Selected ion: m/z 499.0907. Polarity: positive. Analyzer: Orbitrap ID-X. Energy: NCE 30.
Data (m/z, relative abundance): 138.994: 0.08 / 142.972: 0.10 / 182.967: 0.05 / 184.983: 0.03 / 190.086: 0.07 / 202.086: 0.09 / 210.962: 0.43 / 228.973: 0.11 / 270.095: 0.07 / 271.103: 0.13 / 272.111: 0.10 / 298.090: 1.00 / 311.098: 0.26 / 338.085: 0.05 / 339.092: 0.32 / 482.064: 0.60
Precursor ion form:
[M+H]+
Which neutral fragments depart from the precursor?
H3N (ammonia) to 482.064
Which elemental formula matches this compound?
C25H23ClN2O3S2
Output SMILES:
C1CN(c2ccc(C3(c4ccsc4)CC(O)=C(Sc4ccccc4Cl)C(=O)N3)cc2)CCO1
State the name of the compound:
GNE-140
